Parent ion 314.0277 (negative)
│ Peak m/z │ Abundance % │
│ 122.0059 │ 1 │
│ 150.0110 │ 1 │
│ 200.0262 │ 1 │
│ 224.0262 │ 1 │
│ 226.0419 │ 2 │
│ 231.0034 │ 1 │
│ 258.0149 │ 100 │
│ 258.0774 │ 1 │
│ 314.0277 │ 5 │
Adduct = [M-H]-
Candidate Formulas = C14H10ClN5S (+1.4 ppm), C7H9F3N5O4P (+1.8 ppm), C9H15FNO6PS (+2.6 ppm), C6H14ClF3N3O4P (-4.1 ppm); 34 CHNOPSFCl formulas within 5 ppm
Formula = C14H10ClN5S
Groups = benzene ring, thiophene, aryl chloride
Smiles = Clc1ccc(C2C=C(c3cccs3)Nc3nnnn32)cc1
Instrument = Orbitrap ID-X
Collision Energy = stepped or merged NCE 15/20/60
